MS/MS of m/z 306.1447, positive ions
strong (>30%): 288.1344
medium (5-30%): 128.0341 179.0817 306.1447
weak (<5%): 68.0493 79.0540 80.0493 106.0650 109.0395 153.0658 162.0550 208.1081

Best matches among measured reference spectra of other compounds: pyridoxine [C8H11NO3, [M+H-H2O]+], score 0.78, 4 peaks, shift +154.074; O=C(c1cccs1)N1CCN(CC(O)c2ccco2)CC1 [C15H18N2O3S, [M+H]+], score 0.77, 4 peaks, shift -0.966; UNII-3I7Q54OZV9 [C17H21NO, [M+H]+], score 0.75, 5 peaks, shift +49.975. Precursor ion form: [M+H]+. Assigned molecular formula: C15H19N3O4. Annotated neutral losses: H2O (water) to 288.1344. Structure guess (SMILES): Cc1cc(C(=O)N2CCN(CC(O)c3ccco3)CC2)no1. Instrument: Orbitrap ID-X. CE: merged NCE 15/20/60.
